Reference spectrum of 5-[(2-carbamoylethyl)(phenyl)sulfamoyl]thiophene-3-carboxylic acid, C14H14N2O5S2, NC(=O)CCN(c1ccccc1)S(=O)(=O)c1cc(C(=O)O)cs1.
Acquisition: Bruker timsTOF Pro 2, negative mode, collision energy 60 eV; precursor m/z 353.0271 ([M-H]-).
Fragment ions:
80.980 (32), 82.996 (56), 92.050 (79), 96.999 (22), 145.077 (10), 163.088 (100), 174.035 (4), 238.001 (43)
CCS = 175.0
